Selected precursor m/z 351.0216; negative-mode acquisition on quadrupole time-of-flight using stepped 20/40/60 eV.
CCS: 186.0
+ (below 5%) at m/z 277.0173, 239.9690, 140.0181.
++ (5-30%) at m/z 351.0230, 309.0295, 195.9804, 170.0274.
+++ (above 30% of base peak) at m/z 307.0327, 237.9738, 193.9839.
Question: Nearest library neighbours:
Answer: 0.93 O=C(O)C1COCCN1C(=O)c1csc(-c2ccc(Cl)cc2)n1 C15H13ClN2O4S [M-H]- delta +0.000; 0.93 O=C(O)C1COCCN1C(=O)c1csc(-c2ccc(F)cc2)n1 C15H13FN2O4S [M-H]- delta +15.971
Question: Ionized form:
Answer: [M-H]-
Question: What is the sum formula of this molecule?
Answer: C15H13ClN2O4S
Question: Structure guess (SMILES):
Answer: O=C(O)C1COCCN1C(=O)c1csc(-c2cccc(Cl)c2)n1
